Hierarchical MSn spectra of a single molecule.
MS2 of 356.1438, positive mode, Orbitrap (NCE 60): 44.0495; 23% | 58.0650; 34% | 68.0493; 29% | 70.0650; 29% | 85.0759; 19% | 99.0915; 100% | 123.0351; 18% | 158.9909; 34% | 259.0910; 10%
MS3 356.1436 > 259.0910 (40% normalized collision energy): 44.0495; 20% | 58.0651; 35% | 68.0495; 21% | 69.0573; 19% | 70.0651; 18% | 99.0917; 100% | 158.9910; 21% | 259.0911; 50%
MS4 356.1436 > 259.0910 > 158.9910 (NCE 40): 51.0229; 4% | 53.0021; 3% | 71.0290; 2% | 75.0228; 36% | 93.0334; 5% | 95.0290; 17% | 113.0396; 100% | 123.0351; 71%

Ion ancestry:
C16H23FN3O3S+ -(C5H7NO)-> C11H16FN2O2S+ -(C5H12N2)-> C6H4FO2S+
Adduct: [M+H]+
Formula: C16H22FN3O3S
Name: N-cyclobutyl-4-(4-fluorobenzenesulfonyl)-1,4-diazepane-1-carboxamide
Smiles: Fc1ccc(S(=O)(=O)N2CCCN(C(=O)NC3CCC3)CC2)cc1
